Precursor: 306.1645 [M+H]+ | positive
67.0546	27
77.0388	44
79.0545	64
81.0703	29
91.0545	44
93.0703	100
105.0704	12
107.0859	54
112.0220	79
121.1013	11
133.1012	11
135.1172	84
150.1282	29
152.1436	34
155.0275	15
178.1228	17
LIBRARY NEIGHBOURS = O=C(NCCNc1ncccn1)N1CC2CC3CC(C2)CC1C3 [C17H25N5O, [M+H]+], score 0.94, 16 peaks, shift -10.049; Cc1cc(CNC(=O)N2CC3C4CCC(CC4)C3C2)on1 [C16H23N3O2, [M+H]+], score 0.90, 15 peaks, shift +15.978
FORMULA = C16H23N3OS
SMILES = O=C(NCCc1nccs1)N1CC2CC3CC(C2)CC1C3
NAME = N-[2-(1,3-thiazol-2-yl)ethyl]-4-azatricyclo[4.3.1.1,3,8]undecane-4-carboxamide
INSTRUMENT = Bruker timsTOF Pro 2
COLLISION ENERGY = 60 eV
CCS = 174.9
